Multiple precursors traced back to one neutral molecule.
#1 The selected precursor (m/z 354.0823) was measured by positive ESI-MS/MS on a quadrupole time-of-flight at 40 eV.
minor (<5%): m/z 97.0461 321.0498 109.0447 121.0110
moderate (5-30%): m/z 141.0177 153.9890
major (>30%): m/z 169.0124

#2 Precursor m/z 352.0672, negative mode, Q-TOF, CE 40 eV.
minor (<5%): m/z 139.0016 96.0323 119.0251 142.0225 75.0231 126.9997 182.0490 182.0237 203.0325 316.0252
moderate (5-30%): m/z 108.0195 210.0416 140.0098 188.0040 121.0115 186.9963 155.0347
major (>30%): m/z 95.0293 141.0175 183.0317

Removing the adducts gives 353.0750 from 354.0823 as [M+H]+, 353.0745 from 352.0672 as [M-H]-.
formula: C17H12FN5OS
fragments: from the [M+H]+ precursor, 169.0124 C8H6FOS+, 141.0177 C7H6FS+
smiles: CSc1cccc(F)c1C(=O)Nc1cnn(-c2ncccc2C#N)c1
